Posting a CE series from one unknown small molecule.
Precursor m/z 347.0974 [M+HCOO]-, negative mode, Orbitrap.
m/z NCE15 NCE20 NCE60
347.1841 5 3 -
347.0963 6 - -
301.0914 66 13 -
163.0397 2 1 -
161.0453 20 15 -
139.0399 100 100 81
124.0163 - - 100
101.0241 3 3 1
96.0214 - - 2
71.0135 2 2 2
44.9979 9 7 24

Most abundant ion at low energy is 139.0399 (C7H7O3-); at high energy it is 124.0163 (C6H4O3-).
Fragments	301.0914 C13H17O8-, 161.0453 C6H9O5-, 139.0399 C7H7O3-, 124.0163 C6H4O3-, 44.9979 CHO2-
Formula	C13H18O8
Name	3-methoxy-5-hydroxyphenol-1-O-beta-d-glucopyranoside
Smiles	Oc1cc(OC)cc(OC2OC(CO)C(O)C(O)C2O)c1
